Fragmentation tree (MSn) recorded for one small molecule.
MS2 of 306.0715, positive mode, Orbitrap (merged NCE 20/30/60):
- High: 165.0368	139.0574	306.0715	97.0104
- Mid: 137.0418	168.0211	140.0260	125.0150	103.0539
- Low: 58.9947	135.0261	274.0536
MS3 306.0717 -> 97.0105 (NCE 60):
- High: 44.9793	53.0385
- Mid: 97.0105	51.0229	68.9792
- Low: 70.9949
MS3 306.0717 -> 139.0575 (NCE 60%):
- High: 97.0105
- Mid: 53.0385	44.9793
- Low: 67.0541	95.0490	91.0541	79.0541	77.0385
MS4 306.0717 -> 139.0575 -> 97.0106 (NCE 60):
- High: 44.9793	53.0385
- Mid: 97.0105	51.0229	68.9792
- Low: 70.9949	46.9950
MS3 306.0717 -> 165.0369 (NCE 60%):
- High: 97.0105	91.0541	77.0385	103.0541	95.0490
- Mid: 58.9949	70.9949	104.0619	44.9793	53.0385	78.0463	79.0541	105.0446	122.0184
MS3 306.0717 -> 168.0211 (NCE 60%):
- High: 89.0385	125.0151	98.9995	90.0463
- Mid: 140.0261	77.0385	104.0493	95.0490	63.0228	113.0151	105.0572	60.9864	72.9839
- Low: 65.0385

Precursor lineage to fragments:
C16H17ClNOS+ -(C11H12ClNO)-> C5H5S+
C16H17ClNOS+ -(C8H6ClNO)-> C8H11S+ -(C3H6)-> C5H5S+
C16H17ClNOS+ -(C7H8ClN)-> C9H9OS+
C16H17ClNOS+ -(C8H10S)-> C8H7ClNO+
Q: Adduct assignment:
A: [M+H]+
Q: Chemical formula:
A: C16H16ClNOS
Q: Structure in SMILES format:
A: Cc1ccc(Cl)cc1NC(=O)c1csc2c1CCCC2
